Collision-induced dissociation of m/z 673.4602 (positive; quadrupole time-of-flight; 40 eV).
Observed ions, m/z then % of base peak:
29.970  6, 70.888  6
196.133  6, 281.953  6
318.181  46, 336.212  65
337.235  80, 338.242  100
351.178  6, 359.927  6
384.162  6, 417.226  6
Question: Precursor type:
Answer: [2M+H]+
Question: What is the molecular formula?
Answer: C16H28N6O2
Question: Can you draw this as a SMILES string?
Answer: CC1CN(C(=O)Cn2cc(CN3CCNCC3)nn2)CC(C)(C)O1
Question: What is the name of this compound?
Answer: 2-{4-[(piperazin-1-yl)methyl]-1H-1,2,3-triazol-1-yl}-1-(2,2,6-trimethylmorpholin-4-yl)ethan-1-one
